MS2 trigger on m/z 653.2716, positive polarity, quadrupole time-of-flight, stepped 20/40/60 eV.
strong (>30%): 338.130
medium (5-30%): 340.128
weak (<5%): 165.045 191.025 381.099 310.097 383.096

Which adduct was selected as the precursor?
[2M+Na]+
neutral_monoisotopic_mass:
315.1405
What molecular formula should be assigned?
C17H21N3OS
Double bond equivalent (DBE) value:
9
Structure, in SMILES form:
C1(NC(=O)NC(C)c2csc(C)n2)(c2ccccc2)CCC1
